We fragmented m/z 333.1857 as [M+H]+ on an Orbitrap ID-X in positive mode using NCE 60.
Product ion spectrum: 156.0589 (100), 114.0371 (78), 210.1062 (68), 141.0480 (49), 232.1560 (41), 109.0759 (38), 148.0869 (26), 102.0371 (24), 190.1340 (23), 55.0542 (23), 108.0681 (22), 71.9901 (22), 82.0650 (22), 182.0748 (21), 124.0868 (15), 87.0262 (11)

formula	C16H24N6S
smiles	Cc1cnc(N(C)C2CCCN(c3nc(C(C)C)ns3)C2)nc1
